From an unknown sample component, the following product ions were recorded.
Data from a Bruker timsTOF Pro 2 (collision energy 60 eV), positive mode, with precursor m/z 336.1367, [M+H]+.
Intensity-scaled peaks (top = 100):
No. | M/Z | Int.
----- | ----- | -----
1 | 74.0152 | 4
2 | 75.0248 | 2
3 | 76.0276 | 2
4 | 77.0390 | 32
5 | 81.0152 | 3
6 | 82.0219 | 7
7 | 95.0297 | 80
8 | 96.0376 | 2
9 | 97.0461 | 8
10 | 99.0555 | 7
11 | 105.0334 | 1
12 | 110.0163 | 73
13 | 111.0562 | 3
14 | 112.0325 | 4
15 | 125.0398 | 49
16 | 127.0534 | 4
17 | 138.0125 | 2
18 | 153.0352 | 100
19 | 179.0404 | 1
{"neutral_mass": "335.1281", "precursor_ion": "C16H19FN3O4+", "fragments": "153.0352 C8H6FO2+, 125.0398 C7H6FO+, 99.0555 C4H7N2O+, 97.0461 C6H6F+, 95.0297 C6H4F+, 82.0219 C5H3F+, 81.0152 C5H2F+, 77.0390 C6H5+", "diagnostic_ions": "77.0390 = phenyl", "formula": "C16H18FN3O4", "rdbe": "9", "groups": "amide, methoxy, benzene ring, pyrazole, aryl fluoride", "smiles": "COc1cccc(C(=O)NC2COCC2Oc2cnn(C)c2)c1F"}
